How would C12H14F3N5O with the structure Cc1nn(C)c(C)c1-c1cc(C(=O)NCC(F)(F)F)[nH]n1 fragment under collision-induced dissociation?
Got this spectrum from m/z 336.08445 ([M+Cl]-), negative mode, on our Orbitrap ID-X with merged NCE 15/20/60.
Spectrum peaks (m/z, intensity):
W (up to 5%)	224.05768,169.06439,50.00328 [C3N-],175.09882 [C9H11N4-],105.00923 [C5HN2O-],134.07222
M (5 to 30%)	260.09493 [C12H11FN5O-],280.10102 [C12H12F2N5O-],126.02331
S (over 30%)	300.10762 [C12H13F3N5O-]
